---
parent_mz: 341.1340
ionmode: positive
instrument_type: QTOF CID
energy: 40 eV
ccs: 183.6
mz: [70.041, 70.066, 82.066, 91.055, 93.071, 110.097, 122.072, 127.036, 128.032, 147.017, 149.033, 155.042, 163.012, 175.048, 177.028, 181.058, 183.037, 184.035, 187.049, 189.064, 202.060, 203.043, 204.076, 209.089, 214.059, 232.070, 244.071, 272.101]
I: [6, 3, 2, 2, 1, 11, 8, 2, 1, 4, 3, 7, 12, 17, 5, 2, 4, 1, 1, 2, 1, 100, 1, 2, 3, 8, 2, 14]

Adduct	[M+H]+
Formula	C14H15F3N6O
Smiles	O=C(NCC1(n2cncn2)CC1)c1cc(C(F)(F)F)nn1C1CC1
